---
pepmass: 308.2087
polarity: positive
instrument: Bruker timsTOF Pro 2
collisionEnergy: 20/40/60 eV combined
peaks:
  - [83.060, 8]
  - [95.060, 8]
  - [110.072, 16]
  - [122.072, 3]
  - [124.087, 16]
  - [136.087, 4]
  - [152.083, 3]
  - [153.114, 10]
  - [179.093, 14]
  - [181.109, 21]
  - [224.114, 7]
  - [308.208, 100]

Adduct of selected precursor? [M+H]+. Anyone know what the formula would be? C15H25N5O2. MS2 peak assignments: 181.109 C8H13N4O+; 179.093 C8H11N4O+; 153.114 C7H13N4+; 124.087 C6H10N3+; 110.072 C5H8N3+. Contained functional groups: lactam, urea, piperazine, pyrazole. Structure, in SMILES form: CC(NC(=O)N1CCN(c2cnn(C)c2)C(=O)C1)C(C)(C)C.
